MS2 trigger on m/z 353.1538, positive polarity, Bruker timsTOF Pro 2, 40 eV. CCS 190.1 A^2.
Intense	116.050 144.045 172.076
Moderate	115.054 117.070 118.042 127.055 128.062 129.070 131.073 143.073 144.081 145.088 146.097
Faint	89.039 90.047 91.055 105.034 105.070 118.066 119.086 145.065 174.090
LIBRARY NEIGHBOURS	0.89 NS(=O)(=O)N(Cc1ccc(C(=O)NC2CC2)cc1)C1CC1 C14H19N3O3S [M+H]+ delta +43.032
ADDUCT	[M+H]+
FORMULA	C17H24N2O4S
FRAGMENTS	172.076 C11H10NO+, 146.097 C10H12N+, 144.081 C10H10N+, 144.045 C9H6NO+, 129.070 C10H9+, 127.055 C10H7+, 118.042 C8H6O+, 116.050 C8H6N+
SMILES	COCCS(=O)(=O)N(Cc1ccc(C(=O)NC2CC2)cc1)C1CC1
